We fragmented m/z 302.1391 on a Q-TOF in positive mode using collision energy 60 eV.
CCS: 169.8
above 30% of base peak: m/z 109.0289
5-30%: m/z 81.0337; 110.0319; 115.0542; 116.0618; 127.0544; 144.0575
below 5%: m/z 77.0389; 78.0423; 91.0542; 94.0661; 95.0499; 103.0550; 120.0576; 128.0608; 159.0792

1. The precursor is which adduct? [M+H]+
2. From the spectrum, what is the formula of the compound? C17H19NO4
3. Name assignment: 5-(3-methoxyphenyl)-1-(5-methylfuran-3-carbonyl)pyrrolidin-3-ol
4. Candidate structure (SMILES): c1ccc(OC)cc1C1CC(O)CN1C(=O)c1coc(C)c1
